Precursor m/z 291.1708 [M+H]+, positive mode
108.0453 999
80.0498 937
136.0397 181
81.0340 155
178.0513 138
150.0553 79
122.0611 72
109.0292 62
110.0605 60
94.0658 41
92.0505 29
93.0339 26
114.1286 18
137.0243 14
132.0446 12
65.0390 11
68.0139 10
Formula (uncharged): C16H22N2O3. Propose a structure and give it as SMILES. CC(=O)Nc1ccc(O)c(C(=O)N2CCCCCCC2)c1. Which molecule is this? N-[3-(azocane-1-carbonyl)-4-hydroxyphenyl]acetamide. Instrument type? Bruker timsTOF Pro 2. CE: 60 eV. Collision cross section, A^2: 168.2.
